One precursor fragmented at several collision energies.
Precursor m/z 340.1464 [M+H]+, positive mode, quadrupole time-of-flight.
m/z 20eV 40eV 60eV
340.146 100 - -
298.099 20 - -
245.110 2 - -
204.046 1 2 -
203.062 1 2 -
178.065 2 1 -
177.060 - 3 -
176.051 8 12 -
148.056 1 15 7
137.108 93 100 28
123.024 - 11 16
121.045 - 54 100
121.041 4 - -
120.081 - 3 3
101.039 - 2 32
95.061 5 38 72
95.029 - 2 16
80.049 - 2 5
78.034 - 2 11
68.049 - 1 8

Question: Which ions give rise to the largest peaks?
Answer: 298.099 C16H13FN3O2+; 176.051 C10H7FNO+; 148.056 C9H7FN+; 95.061 C5H7N2+; 95.029 C6H4F+; 78.034 C5H4N+
Question: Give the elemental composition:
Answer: C19H18FN3O2
Question: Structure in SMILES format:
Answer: CC(C)N(C(=O)Cc1coc(-c2ccc(F)cc2)n1)c1cccnc1
